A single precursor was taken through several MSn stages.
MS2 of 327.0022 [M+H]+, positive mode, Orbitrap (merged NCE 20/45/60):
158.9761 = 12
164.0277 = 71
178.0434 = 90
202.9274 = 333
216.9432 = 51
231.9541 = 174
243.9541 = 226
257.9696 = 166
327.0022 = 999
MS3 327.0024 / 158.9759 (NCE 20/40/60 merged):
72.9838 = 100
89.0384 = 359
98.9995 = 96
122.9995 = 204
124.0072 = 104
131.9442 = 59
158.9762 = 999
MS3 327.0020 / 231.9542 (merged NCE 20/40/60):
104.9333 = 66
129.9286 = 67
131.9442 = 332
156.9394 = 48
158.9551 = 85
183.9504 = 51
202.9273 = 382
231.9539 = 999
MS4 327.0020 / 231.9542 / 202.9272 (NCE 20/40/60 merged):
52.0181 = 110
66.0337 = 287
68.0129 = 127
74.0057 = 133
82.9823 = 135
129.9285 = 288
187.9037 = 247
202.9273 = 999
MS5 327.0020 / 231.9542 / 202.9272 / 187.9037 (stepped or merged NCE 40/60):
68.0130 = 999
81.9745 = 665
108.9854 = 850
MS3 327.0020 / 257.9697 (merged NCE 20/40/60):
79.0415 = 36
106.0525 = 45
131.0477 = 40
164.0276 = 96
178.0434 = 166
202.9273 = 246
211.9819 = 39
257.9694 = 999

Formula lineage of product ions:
C10H12BrN6S+, minus C4H5N3 gives C6H7BrN3S+, minus CH3N gives C5H4BrN2S+, minus CH3 gives C4HBrN2S+
C10H12BrN6S+, minus C2H3N3 gives C8H9BrN3S+
MolecularFormula:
C10H11BrN6S
Structure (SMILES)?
CSc1ncc(Br)c(N2CC(n3nccn3)C2)n1
